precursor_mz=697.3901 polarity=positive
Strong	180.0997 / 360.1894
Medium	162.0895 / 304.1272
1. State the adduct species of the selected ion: [2M+Na]+
2. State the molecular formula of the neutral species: C17H27N3O4
3. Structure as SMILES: Cc1cc(NC(=O)N2CCCCC2CCC(=O)OC(C)(C)C)no1
4. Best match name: tert-butyl 3-{1-[(5-methyl-1,2-oxazol-3-yl)carbamoyl]piperidin-2-yl}propanoate
5. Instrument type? Bruker timsTOF Pro 2
6. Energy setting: 20/40/60 eV combined
7. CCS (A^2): 283.7
